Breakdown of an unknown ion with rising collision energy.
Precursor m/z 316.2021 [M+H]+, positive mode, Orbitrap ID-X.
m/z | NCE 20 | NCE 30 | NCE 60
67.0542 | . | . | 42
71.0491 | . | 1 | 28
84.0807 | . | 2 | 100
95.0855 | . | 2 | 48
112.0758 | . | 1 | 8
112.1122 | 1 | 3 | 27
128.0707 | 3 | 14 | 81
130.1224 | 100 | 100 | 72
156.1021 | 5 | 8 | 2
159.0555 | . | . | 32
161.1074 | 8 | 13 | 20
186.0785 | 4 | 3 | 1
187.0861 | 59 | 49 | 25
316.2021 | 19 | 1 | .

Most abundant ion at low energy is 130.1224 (C7H16NO+); at high energy it is 84.0807 (C5H10N+).
Q: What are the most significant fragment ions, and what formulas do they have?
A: 187.0861 C11H11N2O+, 161.1074 C10H13N2+, 159.0555 C9H7N2O+, 130.1224 C7H16NO+, 128.0707 C6H10NO2+, 112.1122 C7H14N+, 95.0855 C7H11+, 84.0807 C5H10N+
Q: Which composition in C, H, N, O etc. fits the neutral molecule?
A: C18H25N3O2
Q: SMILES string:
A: CCn1cc(NC(=O)N2CCCCC2CCO)c2ccccc21
